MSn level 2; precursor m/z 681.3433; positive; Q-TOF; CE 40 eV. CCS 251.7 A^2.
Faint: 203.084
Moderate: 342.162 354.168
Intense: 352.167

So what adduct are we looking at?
[2M+Na]+
Anyone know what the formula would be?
C15H27N3O3S
Putative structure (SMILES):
C#CC(NC(=O)NC1CCN(S(=O)(=O)C(C)C)CC1)C(C)C
